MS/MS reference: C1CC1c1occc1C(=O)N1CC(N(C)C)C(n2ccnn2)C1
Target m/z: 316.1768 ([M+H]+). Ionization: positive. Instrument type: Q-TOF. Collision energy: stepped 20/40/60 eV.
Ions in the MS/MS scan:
{"data": [[77.039, 52, "C6H5+"], [79.055, 35, "C6H7+"], [81.045, 3, "C4H5N2+"], [84.081, 4, "C5H10N+"], [95.061, 3, "C5H7N2+"], [96.068, 2, "C5H8N2+"], [107.049, 85, "C7H7O+"], [109.076, 4, "C6H9N2+"], [111.092, 4, "C6H11N2+"], [121.029, 3, "C7H5O2+"], [135.044, 100, "C8H7O2+"], [137.060, 3, "C8H9O2+"], [202.086, 8, "C12H12NO2+"], [247.144, 12, "C14H19N2O2+"], [273.148, 20], [316.177, 25, "C16H22N5O2+"]]}
CCS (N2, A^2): 175.5
